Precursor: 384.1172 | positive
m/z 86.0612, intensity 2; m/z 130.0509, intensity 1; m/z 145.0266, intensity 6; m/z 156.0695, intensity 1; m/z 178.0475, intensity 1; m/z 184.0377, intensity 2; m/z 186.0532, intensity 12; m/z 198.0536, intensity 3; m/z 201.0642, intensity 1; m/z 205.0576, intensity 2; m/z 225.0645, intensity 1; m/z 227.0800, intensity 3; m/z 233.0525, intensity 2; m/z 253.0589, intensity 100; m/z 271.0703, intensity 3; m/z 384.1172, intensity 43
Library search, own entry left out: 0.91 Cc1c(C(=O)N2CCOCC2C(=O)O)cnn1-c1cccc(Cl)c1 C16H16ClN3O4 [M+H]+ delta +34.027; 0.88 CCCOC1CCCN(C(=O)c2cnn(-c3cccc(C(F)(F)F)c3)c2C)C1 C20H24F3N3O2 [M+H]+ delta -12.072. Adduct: [M+H]+. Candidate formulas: C11H22Cl2F3N5O2 (-0.9 ppm), C17H16F3N3O4 (+1.7 ppm), C15H13N9O4 (+2.3 ppm), C15H21F4N3S2 (-3.6 ppm), C9H24ClFN5O6P (-9.8 ppm); 137 CHNOPSFCl formulas within 10 ppm. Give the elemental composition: C17H16F3N3O4. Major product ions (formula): 253.0589 C12H8F3N2O+, 145.0266 C7H4F3+. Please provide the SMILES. Cc1c(C(=O)N2CCOCC2C(=O)O)cnn1-c1cccc(C(F)(F)F)c1. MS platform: Bruker timsTOF Pro 2. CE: 20/40/60 eV combined. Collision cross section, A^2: 190.3.
